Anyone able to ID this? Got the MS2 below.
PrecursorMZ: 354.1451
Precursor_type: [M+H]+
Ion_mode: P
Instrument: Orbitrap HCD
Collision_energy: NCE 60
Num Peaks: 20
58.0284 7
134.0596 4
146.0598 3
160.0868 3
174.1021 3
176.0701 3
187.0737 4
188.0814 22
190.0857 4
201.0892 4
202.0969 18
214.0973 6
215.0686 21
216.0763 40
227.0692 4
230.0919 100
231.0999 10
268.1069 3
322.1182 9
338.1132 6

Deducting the [M+H]+ adduct from the precursor gives 354.1451 - 1.0073 = 353.1378 Da.
At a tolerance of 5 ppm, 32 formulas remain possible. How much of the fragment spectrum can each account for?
C10H21FN7O4P +0.4 ppm, 100%
C19H19N3O4 +0.8 ppm, 100%
C12H19N9O2S -1.2 ppm, 99%
C16H20FN3O5 -2.5 ppm, 98%
C14H20ClN7O2 +3.2 ppm, 95%
Candidate C19H19N3O4 preferred (+0.8 ppm, RDBE 12); candidates such as C10H21FN7O4P achieve the same coverage only with more heteroatom kinds.
Interpreting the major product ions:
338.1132 C18H16N3O4+, loss of CH4
322.1182 C18H16N3O3+, loss of methanol (CH4O)
230.0919 C12H12N3O2+, loss of C7H8O2
216.0763 C11H10N3O2+, loss of C8H10O2
215.0686 C11H9N3O2+, loss of C8H11O2
214.0973 C12H12N3O+, loss of C7H8O3
202.0969 C11H12N3O+, loss of C8H8O3
188.0814 C10H10N3O+, loss of C9H10O3
187.0737 C10H9N3O+, loss of C9H11O3
Substructures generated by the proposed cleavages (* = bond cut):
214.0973 *c1cc(OC)ccc1-c1nc(N)nc(C)c1*
Q: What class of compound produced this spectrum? Pyrimidines and pyrimidine derivatives
The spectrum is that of 2-[2-amino-5-(3-methoxyphenoxy)-6-methylpyrimidin-4-yl]-5-methoxyphenol, C19H19N3O4, SMILES c1(C)nc(N)nc(-c2ccc(OC)cc2O)c1Oc1cccc(OC)c1.
